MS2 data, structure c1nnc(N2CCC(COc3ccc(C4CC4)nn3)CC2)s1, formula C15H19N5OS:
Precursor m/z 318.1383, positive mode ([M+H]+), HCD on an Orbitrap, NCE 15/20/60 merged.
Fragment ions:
**s, >30%** 182.0745 [C8H12N3S+]
**m, 5-30%** 69.0696 [C5H9+]	114.0118 [C3H4N3S+]
**w, <5%** 81.0696 [C6H9+]	102.0117 [C2H4N3S+]	128.0274 [C4H6N3S+]	154.0431 [C6H8N3S+]	318.1375 [C15H20N5OS+]
